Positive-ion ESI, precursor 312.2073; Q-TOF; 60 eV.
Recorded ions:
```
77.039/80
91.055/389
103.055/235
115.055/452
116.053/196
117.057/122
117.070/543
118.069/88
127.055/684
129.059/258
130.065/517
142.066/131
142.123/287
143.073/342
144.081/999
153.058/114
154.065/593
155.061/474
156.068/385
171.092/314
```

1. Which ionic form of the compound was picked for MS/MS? [M+H]+
2. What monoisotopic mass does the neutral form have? 311.1998
3. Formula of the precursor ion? C19H26N3O+
4. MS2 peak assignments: 171.092 C11H11N2+, 156.068 C10H8N2+, 155.061 C10H7N2+, 154.065 C11H8N+, 91.055 C7H7+
5. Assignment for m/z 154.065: C11H8N+
6. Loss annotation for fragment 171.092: C8H15NO
7. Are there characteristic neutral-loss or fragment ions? 77.039 = phenyl
8. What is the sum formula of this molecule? C19H25N3O
9. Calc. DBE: 9
10. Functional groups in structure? tertiary amine; benzene ring; pyrrolidine; pyrazole
11. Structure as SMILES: Cc1cccc(-c2[nH]ncc2CN2CCC3(CCCOC3)C2)c1
12. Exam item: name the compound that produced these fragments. 2-{[5-(3-methylphenyl)-1H-pyrazol-4-yl]methyl}-7-oxa-2-azaspiro[4.5]decane
